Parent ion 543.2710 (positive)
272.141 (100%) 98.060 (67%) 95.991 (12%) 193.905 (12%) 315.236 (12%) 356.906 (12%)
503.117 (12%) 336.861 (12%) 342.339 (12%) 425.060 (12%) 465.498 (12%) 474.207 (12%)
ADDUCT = [2M+H]+
NEUTRAL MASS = 271.1321
FORMULA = C15H17N3O2
FRAGMENTS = 272.141 C15H18N3O2+; 98.060 C5H8NO+
RDBE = 9
GROUPS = lactam, benzene ring
SMILES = CCc1ccccc1-c1noc(C2CC(=O)N(C)C2)n1
INSTRUMENT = Bruker timsTOF Pro 2
COLLISION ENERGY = 40 eV
CCS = 216.2
